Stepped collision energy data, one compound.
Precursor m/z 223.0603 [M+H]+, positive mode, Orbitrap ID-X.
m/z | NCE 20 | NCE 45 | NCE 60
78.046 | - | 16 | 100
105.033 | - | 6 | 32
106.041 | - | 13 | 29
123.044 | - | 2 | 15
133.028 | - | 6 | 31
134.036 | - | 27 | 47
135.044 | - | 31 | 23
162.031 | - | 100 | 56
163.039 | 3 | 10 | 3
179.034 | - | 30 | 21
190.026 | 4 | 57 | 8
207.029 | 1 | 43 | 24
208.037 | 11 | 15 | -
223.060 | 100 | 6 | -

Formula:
C11H10O5
Biosynthetic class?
Shikimates and Phenylpropanoids / Coumarins
Compound:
Isofraxidin
What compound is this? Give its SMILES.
COc1c(O)c(OC)cc2ccc(=O)oc12
